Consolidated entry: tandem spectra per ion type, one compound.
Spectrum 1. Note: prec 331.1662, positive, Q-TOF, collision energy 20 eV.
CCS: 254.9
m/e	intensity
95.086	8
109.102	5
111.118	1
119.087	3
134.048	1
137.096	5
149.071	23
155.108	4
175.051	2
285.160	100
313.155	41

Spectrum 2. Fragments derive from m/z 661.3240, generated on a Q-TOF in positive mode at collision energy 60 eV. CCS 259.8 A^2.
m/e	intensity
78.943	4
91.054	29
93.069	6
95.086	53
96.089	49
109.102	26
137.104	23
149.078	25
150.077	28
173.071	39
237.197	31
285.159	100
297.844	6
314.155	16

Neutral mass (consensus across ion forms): 330.1589 from 331.1662 as [M+H]+; 330.1584 from 661.3240 as [2M+H]+
formula	C18H22N2O4
fragments	from the [M+H]+ precursor, 313.155 C18H21N2O3+; 285.160 C17H21N2O2+; 149.071 C8H9N2O+; 109.102 C8H13+; 95.086 C7H11+
smiles	COc1ccc(C#N)cc1NC(=O)CC1(C(=O)O)CCCCCC1
